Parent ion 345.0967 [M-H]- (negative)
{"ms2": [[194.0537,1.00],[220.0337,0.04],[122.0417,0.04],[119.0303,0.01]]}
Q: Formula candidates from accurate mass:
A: C17H13F3N4O (-0.5 ppm), C13H20FN4O2PS (+3.2 ppm), C11H18N6O5S (-5.7 ppm); 90 CHNOPSFCl formulas within 10 ppm
Q: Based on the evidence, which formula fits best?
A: C17H13F3N4O
Q: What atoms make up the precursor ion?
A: C17H12F3N4O-
Q: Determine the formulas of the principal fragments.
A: 220.0337 C10H4F2N3O-, 194.0537 C9H6F2N3-, 122.0417 C7H5FN-
Q: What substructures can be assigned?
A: amide, benzene ring, pyridine, pyrazole, aryl fluoride
Q: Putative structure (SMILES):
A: O=C(CCc1cncc(F)c1)Nc1cc(-c2cccc(F)c2F)n[nH]1
Q: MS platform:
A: Bruker timsTOF Pro 2
Q: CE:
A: 40 eV
Q: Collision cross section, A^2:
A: 190.8
